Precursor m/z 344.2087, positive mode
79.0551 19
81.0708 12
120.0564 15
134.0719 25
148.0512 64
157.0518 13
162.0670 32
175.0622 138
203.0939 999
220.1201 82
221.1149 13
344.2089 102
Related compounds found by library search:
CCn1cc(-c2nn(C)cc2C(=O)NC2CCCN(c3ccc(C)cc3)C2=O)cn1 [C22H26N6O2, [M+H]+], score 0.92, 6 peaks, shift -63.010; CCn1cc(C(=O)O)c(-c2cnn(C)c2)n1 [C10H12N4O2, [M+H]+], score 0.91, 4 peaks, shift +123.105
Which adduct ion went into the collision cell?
[M+H]+
Composition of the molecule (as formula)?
C18H25N5O2
What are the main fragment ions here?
220.1201 C10H14N5O+, 203.0939 C10H11N4O+, 175.0622 C8H7N4O+, 162.0670 C8H8N3O+, 148.0512 C7H6N3O+
Functional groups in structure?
amide, pyrazole
Compound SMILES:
CCn1cc(-c2nn(C)cc2C(=O)NC2CCOC3(CCC3)C2)cn1
Which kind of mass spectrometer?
Bruker timsTOF Pro 2
Energy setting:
stepped 20/40/60 eV
Collision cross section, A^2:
195.9
